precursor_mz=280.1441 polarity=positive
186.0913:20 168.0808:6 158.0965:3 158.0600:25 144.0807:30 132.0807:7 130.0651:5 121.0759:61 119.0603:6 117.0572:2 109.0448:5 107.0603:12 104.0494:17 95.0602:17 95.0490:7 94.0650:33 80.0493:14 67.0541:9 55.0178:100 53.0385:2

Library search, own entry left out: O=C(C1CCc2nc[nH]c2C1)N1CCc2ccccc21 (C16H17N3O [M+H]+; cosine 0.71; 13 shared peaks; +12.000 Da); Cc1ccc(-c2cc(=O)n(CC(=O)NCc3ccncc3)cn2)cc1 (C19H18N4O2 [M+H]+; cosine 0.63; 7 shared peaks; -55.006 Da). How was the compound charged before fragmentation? [M+H]+. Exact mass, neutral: 279.1372. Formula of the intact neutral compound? C17H17N3O. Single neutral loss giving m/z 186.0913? C5H6N2. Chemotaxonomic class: N-alkylindoles. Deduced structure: Cn1cc(C(=O)C2CCc3nc[nH]c3C2)c2ccccc21. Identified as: Ramosetron. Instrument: Orbitrap ID-X. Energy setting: 60% (normalized).
